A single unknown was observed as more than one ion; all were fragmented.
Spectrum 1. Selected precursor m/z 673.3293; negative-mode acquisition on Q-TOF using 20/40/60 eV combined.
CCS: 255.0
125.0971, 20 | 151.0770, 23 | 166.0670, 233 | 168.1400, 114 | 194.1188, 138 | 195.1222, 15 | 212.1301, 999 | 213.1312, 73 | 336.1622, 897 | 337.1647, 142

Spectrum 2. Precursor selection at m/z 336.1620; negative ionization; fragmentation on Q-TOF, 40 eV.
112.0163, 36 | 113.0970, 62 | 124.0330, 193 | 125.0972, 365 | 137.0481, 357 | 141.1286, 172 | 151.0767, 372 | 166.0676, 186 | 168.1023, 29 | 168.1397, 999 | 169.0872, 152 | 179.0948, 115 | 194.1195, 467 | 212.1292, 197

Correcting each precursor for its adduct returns 337.1683 from 673.3293 as [2M-H]-, 337.1693 from 336.1620 as [M-H]-.
Q: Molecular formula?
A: C18H24FNO4
Q: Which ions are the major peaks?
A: from the [2M-H]- precursor, 336.1622 C18H23FNO4-; 194.1188 C11H16NO2-; 168.1400 C10H18NO-; 166.0670 C9H9FNO-
Q: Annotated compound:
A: 3-(8-fluoro-2,3,4,5-tetrahydro-1,4-benzoxazepine-4-carbonyl)-3,5-dimethylhexanoic acid
Q: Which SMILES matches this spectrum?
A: CC(C)CC(C)(CC(=O)O)C(=O)N1CCOc2cc(F)ccc2C1
